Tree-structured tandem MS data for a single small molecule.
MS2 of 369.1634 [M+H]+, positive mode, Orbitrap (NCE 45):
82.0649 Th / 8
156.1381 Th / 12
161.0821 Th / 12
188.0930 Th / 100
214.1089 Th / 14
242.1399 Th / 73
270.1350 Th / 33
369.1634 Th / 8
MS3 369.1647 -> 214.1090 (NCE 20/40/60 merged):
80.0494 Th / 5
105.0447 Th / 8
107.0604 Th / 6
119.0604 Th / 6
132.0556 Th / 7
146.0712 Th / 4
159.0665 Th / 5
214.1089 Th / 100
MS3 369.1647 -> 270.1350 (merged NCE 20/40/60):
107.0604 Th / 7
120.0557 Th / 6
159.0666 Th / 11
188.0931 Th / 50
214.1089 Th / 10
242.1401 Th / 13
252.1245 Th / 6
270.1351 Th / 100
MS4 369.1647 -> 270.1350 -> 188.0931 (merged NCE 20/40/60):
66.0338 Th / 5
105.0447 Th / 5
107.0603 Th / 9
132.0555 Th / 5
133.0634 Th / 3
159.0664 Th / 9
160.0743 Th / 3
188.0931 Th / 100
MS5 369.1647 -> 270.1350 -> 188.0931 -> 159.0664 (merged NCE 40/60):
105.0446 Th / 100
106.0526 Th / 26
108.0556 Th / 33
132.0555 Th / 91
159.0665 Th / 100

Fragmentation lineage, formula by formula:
C16H20F3N6O+ -(C5H8F3NO)-> C11H12N5+
C16H20F3N6O+ -(C2H4F3N)-> C14H16N5O+ -(C5H6O)-> C9H10N5+ -(CH3N)-> C8H7N4+
Formula: C16H19F3N6O
Smiles: Cn1nccc1-c1ccc(N2CCC(C(=O)NCC(F)(F)F)CC2)nn1
